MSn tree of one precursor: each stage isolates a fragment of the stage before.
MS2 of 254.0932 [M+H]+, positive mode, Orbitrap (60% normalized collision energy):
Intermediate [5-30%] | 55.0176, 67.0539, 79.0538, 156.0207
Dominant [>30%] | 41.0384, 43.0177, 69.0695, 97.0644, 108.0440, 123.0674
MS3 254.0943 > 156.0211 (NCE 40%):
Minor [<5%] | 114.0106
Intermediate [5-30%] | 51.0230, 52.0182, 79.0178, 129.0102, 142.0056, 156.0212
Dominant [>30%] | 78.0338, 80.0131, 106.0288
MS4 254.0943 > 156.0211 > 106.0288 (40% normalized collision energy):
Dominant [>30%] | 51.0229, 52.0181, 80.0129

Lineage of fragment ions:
C13H17ClNO2+ -(C6H10O)-> C7H7ClNO+ -(CH3Cl)-> C6H4NO+
FORMULA: C13H16ClNO2
SMILES: COc1ccc(NC(=O)C2CC2(C)C)cc1Cl
